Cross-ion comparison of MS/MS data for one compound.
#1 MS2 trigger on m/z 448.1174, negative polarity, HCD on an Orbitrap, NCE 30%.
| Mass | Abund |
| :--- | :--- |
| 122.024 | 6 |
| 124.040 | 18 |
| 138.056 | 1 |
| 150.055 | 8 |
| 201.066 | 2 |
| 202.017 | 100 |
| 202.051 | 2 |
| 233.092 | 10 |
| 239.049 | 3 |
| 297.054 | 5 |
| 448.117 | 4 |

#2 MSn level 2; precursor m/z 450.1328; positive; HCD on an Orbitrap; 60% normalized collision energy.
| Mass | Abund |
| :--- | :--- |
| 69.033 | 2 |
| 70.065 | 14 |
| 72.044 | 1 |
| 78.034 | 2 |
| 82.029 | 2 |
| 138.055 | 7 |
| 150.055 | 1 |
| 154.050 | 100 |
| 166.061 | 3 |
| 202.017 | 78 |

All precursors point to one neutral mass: 449.1247 from 448.1174 as [M-H]-; 449.1255 from 450.1328 as [M+H]+.
formula: C20H23N3O7S
fragments: from the [M-H]- precursor, 233.092 C12H13N2O3-; 202.017 C7H8NO4S-; 150.055 C8H8NO2-; 124.040 C6H6NO2-; 122.024 C6H4NO2-
smiles: COC(=O)c1cc(S(=O)(=O)N2CCCC2C(=O)Nc2ccc3c(c2)OCCO3)cn1C
